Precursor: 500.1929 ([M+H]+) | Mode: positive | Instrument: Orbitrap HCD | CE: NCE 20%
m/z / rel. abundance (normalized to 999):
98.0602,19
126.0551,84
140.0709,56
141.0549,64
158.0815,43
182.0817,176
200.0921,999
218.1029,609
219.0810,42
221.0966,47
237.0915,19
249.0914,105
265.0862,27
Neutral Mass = 499.1842
Formula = C26H29NO9
Fragments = 249.0914 C17H13O2+; 221.0966 C16H13O+; 218.1029 C9H16NO5+; 200.0921 C9H14NO4+; 182.0817 C9H12NO3+; 141.0549 C7H9O3+; 140.0709 C7H10NO2+; 126.0551 C6H8NO2+
Smiles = COCC1OC(OC2OC(=O)C(C(O)c3ccccc3)=C2c2ccccc2)C(NC(C)=O)C(O)C1O
